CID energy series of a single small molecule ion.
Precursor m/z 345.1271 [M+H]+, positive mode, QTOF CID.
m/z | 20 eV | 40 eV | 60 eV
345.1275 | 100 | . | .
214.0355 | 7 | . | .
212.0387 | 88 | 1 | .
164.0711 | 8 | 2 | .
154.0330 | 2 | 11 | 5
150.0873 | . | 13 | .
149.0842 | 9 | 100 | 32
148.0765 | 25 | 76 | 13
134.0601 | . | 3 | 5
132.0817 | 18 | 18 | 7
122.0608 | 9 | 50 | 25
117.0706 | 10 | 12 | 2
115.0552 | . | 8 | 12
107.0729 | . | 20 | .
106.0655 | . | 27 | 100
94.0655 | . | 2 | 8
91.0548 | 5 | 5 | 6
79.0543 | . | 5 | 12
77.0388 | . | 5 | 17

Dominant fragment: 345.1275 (C18H21N2O3S+) at low energy, 106.0655 (C7H8N+) at high energy.
Fragment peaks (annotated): 212.0387 C9H10NO3S+, 154.0330 C7H8NOS+, 149.0842 C9H11NO+, 148.0765 C9H10NO+, 132.0817 C9H10N+, 117.0706 C9H9+, 115.0552 C9H7+, 107.0729 C7H9N+
Elemental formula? C18H20N2O3S
Deduced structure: CC(=O)N(C)c1ccc(S(=O)(=O)NC2CC2c2ccccc2)cc1
